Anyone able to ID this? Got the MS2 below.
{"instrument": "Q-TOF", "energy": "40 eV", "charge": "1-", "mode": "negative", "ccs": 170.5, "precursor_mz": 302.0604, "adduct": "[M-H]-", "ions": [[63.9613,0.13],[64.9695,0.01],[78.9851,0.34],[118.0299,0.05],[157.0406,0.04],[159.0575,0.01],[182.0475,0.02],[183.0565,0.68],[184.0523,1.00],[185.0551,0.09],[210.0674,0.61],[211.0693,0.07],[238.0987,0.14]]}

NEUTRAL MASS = 303.0678
FRAGMENTS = 238.0987 C14H12N3O-; 210.0674 C12H8N3O-; 184.0523 C10H6N3O-; 183.0565 C11H7N2O-; 78.9851 CH3O2S-; 63.9613 O2S-
NEUTRAL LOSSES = O2S (sulfur dioxide) to 238.0987
FORMULA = C14H13N3O3S
SMILES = O=S1(=O)CCC(Nc2ncnc3c2oc2ccccc23)C1
